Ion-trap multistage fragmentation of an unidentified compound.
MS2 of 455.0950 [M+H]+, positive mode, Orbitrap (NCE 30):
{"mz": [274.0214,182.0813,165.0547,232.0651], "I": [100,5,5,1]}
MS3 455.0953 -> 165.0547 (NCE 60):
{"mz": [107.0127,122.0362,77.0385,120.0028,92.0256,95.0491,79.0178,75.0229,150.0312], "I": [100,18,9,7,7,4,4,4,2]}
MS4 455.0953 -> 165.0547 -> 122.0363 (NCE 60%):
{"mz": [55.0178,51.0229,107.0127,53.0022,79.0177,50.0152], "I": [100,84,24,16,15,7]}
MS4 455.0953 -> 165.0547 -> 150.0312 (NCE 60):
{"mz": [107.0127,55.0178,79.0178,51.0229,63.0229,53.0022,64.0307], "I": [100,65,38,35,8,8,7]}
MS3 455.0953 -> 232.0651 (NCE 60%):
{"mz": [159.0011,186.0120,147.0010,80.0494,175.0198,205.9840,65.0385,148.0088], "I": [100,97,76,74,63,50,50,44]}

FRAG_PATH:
C20H19N6O3S2+ -(C11H10N6S2)-> C9H9O3+ -(C2H3O)-> C7H6O2+
C20H19N6O3S2+ -(C11H10N6S2)-> C9H9O3+ -(CH3)-> C8H6O3+
C20H19N6O3S2+ -(C10H9NO3S)-> C10H10N5S+
Q: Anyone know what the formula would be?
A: C20H18N6O3S2
Q: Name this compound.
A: 2,6-dimethoxy-N-{[3-(3-methyl[1,2,4]triazolo[3,4-b][1,3,4]thiadiazol-6-yl)phenyl]carbamothioyl}benzamide
Q: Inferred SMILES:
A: COc1cccc(OC)c1C(=O)NC(=S)Nc1cccc(-c2nn3c(C)nnc3s2)c1
